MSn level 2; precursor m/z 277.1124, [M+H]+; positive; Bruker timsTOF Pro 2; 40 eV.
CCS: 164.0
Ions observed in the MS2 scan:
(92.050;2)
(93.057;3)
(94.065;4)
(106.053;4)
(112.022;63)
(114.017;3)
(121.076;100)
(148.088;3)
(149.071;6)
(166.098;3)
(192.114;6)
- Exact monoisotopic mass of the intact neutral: 276.1045
- Give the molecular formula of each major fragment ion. 192.114 C10H14N3O+, 149.071 C8H9N2O+, 121.076 C7H9N2+, 112.022 C5H6NS+, 106.053 C6H6N2+
- Write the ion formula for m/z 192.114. C10H14N3O+
- From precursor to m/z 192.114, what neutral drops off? C3H3NS
- Formula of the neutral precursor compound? C13H16N4OS
- List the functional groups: amide; pyridine; thiazole
- Structure, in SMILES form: c1c(N(C)C)ccnc1C(=O)NC(C)c1nccs1
